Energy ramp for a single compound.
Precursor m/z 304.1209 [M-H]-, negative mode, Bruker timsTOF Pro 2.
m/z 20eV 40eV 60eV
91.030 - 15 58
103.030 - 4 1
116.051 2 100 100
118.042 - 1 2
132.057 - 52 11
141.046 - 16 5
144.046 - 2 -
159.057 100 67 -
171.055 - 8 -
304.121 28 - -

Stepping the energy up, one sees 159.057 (C9H7N2O-) lose its lead to 116.051 (C8H6N-).
Determine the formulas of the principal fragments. 159.057 C9H7N2O-; 141.046 C9H5N2-; 132.057 C7H6N3-; 116.051 C8H6N-. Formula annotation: C17H15N5O. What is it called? N-(2-{[1,2,4]triazolo[4,3-a]pyridin-3-yl}ethyl)-1H-indole-2-carboxamide. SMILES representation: O=C(NCCc1nnc2ccccn12)c1cc2ccccc2[nH]1.
